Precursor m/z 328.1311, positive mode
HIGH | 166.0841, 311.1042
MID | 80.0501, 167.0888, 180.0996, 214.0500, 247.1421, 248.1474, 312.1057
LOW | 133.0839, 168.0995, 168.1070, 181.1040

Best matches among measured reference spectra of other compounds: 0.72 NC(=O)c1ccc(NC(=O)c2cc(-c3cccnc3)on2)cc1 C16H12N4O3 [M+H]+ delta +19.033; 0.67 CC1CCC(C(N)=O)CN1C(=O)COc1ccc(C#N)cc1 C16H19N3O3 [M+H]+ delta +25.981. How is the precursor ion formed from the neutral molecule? [M+NH4]+. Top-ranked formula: C12H17F3N2O2S. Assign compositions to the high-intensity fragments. 311.1042 C12H18F3N2O2S+; 168.0995 C7H13F3N+; 166.0841 C7H11F3N+. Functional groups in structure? nitrile, sulfonamide, piperidine, trifluoromethyl. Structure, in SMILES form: N#CC1(CS(=O)(=O)N2CCCC(CC(F)(F)F)C2)CC1. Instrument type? Bruker timsTOF Pro 2. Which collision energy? 20 eV. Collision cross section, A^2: 240.0.
